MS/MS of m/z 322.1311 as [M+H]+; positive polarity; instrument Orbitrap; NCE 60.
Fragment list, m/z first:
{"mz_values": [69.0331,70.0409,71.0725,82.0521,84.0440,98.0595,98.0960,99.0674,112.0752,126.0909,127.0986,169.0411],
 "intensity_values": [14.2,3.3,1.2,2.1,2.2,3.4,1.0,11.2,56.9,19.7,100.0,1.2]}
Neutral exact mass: 321.1244
Precursor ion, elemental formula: C16H21ClN3O2+
Dominant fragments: 127.0986 C7H13NO+; 126.0909 C7H12NO+; 112.0752 C6H10NO+; 99.0674 C5H9NO+; 98.0595 C5H8NO+; 69.0331 C4H5O+
Any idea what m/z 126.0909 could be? C7H12NO+
Determine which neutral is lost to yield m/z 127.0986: C9H8ClN2O
What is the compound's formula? C16H20ClN3O2
Rings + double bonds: 8
Predicted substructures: amide; benzene ring; imidazole; aryl chloride
Which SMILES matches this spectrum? c1(Cl)ccc(OC(C)(C)C(=O)NCCCn2ccnc2)cc1
